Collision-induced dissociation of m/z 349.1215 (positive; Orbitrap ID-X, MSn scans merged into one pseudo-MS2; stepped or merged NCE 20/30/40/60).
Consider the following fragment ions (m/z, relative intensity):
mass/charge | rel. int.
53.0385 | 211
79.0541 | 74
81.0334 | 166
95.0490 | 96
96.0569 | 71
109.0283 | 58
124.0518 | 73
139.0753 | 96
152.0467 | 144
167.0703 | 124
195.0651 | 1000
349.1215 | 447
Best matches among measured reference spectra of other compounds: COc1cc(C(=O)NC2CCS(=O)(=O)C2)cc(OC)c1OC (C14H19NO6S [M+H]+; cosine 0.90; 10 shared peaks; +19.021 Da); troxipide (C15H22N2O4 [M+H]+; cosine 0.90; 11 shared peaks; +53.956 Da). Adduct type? [M+H]+. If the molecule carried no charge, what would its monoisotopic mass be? 348.1144. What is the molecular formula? C17H20N2O4S. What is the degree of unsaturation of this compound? 9. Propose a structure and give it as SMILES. COc1cc(C(=O)Nc2nc3c(s2)CCCC3)cc(OC)c1OC.
